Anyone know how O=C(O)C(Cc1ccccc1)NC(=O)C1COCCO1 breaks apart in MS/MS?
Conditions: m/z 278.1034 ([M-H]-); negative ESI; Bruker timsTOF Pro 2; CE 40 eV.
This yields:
weak:
84.0437 164.0817 188.0730 232.0964
medium:
118.0662 119.0508 130.0505 164.0714 172.0759
strong:
86.0240 91.0543 103.0546 116.0500 147.0449 190.0868
